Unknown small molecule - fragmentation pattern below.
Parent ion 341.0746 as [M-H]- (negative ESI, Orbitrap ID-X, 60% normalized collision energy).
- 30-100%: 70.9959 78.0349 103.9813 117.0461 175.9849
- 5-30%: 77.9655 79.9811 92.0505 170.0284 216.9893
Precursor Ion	C13H17N4O3S2-
Fragments	175.9849 C5H6NO2S2-, 92.0505 C6H6N-, 79.9811 H2NO2S-, 78.0349 C5H4N-, 77.9655 NO2S-
Formula	C13H18N4O3S2
Groups	amide, sulfonamide, thiophene, imidazole
Smiles	Cc1cc(S(N)(=O)=O)sc1C(=O)NCCCn1ccnc1C
